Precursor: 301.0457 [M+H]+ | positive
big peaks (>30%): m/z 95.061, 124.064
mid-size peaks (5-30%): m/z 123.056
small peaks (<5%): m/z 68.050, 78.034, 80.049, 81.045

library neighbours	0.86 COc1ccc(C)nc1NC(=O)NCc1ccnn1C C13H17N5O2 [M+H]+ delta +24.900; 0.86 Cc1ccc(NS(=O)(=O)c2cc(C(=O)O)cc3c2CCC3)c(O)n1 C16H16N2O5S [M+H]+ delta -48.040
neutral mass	300.0380
candidate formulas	C10H5ClN10 (-1.0 ppm), C12H10F2N2O3S (+1.3 ppm), C9H14ClF5OS (+3.4 ppm), C16H13O2PS (+3.5 ppm), C18H8N2OS (+9.0 ppm); 72 CHNOPSFCl formulas within 10 ppm
formula	C12H10F2N2O3S
fragments	124.064 C6H8N2O+; 123.056 C6H7N2O+; 95.061 C5H7N2+
name	2,6-difluoro-N-(2-hydroxy-6-methylpyridin-3-yl)benzene-1-sulfonamide
smiles	Cc1ccc(NS(=O)(=O)c2c(F)cccc2F)c(O)n1
instrument	Bruker timsTOF Pro 2
collision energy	60 eV
ccs	156.6
